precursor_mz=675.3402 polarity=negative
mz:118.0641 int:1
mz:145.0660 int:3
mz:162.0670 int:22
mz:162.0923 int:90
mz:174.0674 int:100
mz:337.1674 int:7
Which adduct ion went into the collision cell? [2M-H]-
What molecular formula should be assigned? C19H22N4O2
What's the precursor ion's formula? C38H43N8O4-
Key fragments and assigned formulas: 174.0674 C9H8N3O-, 162.0923 C10H12NO-, 162.0670 C8H8N3O-
Index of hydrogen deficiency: 11
Translate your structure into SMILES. Cc1nc2cc(=O)[nH]n2c(C)c1CNC(=O)C(C)Cc1ccccc1
Molecule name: N-({5,7-dimethyl-2-oxo-1H,2H-pyrazolo[1,5-a]pyrimidin-6-yl}methyl)-2-methyl-3-phenylpropanamide
MS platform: Bruker timsTOF Pro 2
Energy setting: 60 eV
Collision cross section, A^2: 255.6
